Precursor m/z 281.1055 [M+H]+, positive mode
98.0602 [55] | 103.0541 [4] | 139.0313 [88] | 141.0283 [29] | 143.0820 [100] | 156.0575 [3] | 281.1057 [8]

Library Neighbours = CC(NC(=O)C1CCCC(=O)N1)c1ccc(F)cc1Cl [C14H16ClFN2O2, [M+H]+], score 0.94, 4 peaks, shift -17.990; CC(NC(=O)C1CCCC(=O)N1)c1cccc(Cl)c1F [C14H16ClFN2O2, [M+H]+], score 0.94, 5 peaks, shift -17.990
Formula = C14H17ClN2O2
Rdbe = 7
Name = (2R)-N-[(1S)-1-(2-chlorophenyl)ethyl]-6-oxopiperidine-2-carboxamide
Smiles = CC(NC(=O)C1CCCC(=O)N1)c1ccccc1Cl
Instrument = Bruker timsTOF Pro 2
Collision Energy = 20 eV
Ccs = 169.9
